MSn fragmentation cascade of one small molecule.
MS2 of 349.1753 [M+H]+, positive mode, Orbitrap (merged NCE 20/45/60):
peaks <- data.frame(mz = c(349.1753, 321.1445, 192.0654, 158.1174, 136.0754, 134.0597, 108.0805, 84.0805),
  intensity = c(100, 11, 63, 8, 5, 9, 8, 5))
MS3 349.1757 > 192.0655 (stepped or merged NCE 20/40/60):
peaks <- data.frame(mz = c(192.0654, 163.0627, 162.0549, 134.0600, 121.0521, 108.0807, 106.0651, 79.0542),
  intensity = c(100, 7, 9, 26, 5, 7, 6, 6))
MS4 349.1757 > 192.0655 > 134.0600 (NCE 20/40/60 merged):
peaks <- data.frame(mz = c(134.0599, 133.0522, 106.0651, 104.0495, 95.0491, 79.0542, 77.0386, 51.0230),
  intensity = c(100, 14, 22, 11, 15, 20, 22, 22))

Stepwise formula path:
C18H25N2O5+ -(C8H15NO2)-> C10H10NO3+ -(C2H2O2)-> C8H8NO+
formula	C18H24N2O5
smiles	O(C)c1cc(=O)n2c(c1C(=O)N1CCCC(C(=O)OCC)C1)CCC2
